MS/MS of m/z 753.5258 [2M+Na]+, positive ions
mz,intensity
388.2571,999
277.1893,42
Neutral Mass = 365.2678
Formula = C20H35N3O3
Fragments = 388.2571 C20H35N3NaO3+, 277.1893 C14H26N2NaO2+
Smiles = CCOCC1CCCN(C(=O)C2CCCN(C(=O)NC3CCCC3)C2)C1
Instrument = Bruker timsTOF Pro 2
Collision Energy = 60 eV
Ccs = 274.4
